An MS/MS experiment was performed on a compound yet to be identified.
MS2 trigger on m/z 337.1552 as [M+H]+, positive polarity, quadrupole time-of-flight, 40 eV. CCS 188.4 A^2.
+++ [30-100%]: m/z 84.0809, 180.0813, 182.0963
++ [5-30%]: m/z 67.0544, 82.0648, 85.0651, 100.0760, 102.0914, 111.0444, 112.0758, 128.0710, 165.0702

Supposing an [M+H]+ ion, M works out to 337.1552 - 1.0073 = 336.1479 Da.
Candidates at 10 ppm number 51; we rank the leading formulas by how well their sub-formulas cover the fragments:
C20H20N2O3 +1.6 ppm, 100%
C10H18F2N8O3 +2.8 ppm, 100%
C12H24N4O5S +3.5 ppm, 100%
Coverage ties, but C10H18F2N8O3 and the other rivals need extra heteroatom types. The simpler C20H20N2O3 is right (+1.6 ppm; RDBE 12).
Fragment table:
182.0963 C13H12N+, loss of C7H9NO3
180.0813 C13H10N+, loss of C7H11NO3
128.0710 C6H10NO2+, loss of C14H11NO
85.0651 C5H9O+, loss of C15H12N2O2
84.0809 C5H10N+, loss of C15H11NO3
The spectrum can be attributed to N-(9H-fluoren-2-yl)-2-[2-(hydroxymethyl)pyrrolidin-1-yl]-2-oxoacetamide, C20H20N2O3, O=C(Nc1ccc2c(c1)Cc1ccccc1-2)C(=O)N1CCCC1CO.
